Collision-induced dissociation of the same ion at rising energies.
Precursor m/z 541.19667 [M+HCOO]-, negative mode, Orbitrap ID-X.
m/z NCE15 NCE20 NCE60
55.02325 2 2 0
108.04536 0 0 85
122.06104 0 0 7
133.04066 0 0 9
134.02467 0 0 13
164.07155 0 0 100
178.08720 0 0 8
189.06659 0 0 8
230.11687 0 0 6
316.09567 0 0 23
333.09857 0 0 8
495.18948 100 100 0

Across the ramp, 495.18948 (C25H28ClN6O3-) is the base peak at the low end and 164.07155 (C9H10NO2-) at the high end.
{"formula": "C25H29ClN6O3", "smiles": "c1(N2CCN(C)CC2)ccc(Nc2ncc(Cl)c(Oc3cccc(NC(=O)CC)c3)n2)c(OC)c1"}
